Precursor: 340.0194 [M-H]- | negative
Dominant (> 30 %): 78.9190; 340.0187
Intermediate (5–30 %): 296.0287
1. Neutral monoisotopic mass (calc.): 341.0263
2. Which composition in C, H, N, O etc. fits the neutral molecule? C14H16BrNO4
3. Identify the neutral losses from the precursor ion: CO2 (carbon dioxide) to 296.0287
4. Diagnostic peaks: 78.9190 = bromide
5. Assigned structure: O=C(O)c1cc(Br)cc(C(=O)NCC2CCCC2O)c1
6. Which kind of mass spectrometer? Bruker timsTOF Pro 2
7. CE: 20/40/60 eV combined
8. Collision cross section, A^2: 177.4
